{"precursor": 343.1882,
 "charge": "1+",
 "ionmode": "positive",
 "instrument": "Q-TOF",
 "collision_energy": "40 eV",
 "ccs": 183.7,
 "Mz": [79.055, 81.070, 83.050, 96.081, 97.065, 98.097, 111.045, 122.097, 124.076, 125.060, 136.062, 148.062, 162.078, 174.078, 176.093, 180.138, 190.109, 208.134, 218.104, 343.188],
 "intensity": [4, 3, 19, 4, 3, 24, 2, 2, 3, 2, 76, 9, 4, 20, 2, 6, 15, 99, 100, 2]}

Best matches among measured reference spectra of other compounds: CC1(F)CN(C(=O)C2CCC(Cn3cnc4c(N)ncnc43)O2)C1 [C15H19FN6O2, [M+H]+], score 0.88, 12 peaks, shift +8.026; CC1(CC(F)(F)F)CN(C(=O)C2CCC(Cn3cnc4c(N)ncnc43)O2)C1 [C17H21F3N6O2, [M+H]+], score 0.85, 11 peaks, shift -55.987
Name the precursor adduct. [M+H]+
What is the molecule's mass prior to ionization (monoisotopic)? 342.1804
Formula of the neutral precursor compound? C17H22N6O2
Write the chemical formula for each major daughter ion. 218.104 C10H12N5O+; 208.134 C12H18NO2+; 136.062 C5H6N5+
SMILES: Nc1ncnc2c1ncn2CC1CCC(C(=O)N(C2CC2)C2CC2)O1
